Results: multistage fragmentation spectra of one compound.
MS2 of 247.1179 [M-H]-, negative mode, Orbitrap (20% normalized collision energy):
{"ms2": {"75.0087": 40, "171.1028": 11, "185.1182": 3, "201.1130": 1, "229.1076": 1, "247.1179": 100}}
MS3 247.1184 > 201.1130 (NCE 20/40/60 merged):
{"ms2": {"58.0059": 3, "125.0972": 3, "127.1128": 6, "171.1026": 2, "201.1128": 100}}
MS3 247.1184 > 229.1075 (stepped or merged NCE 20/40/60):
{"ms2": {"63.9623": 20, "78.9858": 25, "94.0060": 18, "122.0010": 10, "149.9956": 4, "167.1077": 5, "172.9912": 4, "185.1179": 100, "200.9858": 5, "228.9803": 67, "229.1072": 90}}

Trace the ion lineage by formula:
C11H19O6- -(CH2O2)-> C10H17O4-
C11H19O6- -(H2O)-> C11H17O5-
1. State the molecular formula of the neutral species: C11H20O6
2. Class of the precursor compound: Organic acids and derivatives / Hydroxy acids and derivatives
3. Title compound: 2,3-Dihydroxyundecanedioic acid
4. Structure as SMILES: O=C(O)CCCCCCCC(O)C(O)C(=O)O
